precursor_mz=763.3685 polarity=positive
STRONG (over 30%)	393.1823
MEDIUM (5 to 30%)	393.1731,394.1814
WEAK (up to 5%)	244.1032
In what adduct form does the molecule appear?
[2M+Na]+
Deduce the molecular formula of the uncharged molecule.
C21H26N2O4
MS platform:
Bruker timsTOF Pro 2
Collision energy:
40 eV
CCS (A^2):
273.8
